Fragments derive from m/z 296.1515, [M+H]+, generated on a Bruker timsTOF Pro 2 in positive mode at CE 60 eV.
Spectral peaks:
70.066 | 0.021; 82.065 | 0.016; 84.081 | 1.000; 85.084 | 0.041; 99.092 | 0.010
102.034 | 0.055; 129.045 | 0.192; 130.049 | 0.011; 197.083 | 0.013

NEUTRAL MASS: 295.1433
PRECURSOR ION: C16H18N5O+
FRAGMENTS: 102.034 C7H4N+; 84.081 C5H10N+
DIAGNOSTIC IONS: 70.066 = pyrrolinium (proline/pyrrolidine immonium)
FORMULA: C16H17N5O
RDBE: 11
GROUPS: amide; nitrile; benzene ring; pyrrolidine
SMILES: Cc1nnc(-c2cccc(C#N)c2)n1CC(=O)N1CCCC1
